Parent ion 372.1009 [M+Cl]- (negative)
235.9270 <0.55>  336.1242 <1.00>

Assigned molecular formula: C20H19NO4. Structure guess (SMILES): O(C)c1cc(C(=O)Nc2ccc3ccccc3c2)cc(OC)c1OC. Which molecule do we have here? 3,4,5-trimethoxy-N-(2-naphthyl)benzamide. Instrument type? Orbitrap ID-X. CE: NCE 15.
